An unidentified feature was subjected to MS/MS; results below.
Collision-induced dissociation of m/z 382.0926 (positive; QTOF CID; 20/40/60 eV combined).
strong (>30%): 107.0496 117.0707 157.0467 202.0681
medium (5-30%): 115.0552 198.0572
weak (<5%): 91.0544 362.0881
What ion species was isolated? [M+H]+
Exact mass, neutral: 381.0846
What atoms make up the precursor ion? C18H18F2NO4S+
The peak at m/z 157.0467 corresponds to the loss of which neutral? C10H11NO3S
MolecularFormula: C18H17F2NO4S
Note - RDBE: 10
Contained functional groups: amide, benzene ring
Give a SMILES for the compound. O=C(Cc1ccc(OC(F)F)cc1)NC1CS(=O)(=O)Cc2ccccc21
